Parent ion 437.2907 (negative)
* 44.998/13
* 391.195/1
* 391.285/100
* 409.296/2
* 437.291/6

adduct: [M+HCOO]-
neutral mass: 392.2927
candidate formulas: C22H42F2OS (+0.1 ppm), C24H40O4 (-0.4 ppm), C19H41ClN4O2 (+1.8 ppm), C15H34F2N10 (-2.8 ppm), C25H36N4 (-3.8 ppm); 10 CHNOPSFCl formulas within 5 ppm
formula: C24H40O4
fragments: 391.285 C24H39O4-, 44.998 CHO2-
np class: Terpenoids / Steroids / Cholane steroids
smiles: CC(CCC(=O)O)C1CCC2C3C(O)CC4CC(O)CCC4(C)C3CCC12C
reported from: Homo sapiens
instrument: Orbitrap ID-X
collision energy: NCE 15%
